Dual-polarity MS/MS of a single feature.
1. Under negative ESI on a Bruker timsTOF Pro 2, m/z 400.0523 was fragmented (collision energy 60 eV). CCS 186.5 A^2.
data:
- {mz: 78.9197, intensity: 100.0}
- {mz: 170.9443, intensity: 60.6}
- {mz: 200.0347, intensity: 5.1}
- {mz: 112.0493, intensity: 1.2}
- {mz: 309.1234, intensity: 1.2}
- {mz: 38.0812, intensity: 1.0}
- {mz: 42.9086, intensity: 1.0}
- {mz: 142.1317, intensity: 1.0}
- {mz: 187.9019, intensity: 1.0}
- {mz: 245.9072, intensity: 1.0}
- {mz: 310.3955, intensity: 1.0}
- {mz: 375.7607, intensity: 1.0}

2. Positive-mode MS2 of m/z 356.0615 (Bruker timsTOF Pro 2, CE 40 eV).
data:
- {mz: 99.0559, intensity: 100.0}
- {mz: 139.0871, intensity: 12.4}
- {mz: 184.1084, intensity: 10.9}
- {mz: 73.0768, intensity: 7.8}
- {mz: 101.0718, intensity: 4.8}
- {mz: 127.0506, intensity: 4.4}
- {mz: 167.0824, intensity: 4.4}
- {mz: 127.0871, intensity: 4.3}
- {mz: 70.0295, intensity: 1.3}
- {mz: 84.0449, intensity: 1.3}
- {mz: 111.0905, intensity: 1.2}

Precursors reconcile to 355.0541 from 400.0523 as [M+HCOO]-; 355.0542 from 356.0615 as [M+H]+.
Q: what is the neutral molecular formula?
C14H18BrN3O3
What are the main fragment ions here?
from the [M+HCOO]- precursor, 170.9443 C6H4BrO-; 78.9197 Br-
Structure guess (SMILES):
CC(CNC(=O)N1CCNC(=O)C1)Oc1ccccc1Br
